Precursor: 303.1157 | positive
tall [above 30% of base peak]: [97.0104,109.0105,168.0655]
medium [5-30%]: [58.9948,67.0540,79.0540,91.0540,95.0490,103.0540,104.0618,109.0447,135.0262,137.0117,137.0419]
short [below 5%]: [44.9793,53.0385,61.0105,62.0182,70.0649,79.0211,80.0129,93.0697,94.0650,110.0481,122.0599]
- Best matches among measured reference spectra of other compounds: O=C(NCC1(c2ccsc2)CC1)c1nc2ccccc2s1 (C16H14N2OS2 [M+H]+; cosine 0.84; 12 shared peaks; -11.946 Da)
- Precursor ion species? [M+H]+
- Formulas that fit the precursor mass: C16H18N2O2S (-1.6 ppm), C10H17F3N2O5 (-1.8 ppm), C8H20ClFN6OS (-2.5 ppm), C9H18N8S2 (-3.8 ppm), C17H19O3P (+4.1 ppm); 25 CHNOPSFCl formulas within 5 ppm
- What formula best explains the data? C16H18N2O2S
- Interpret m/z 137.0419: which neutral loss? C8H10N2O2
- Instrument: Orbitrap ID-X
- CE: NCE 60
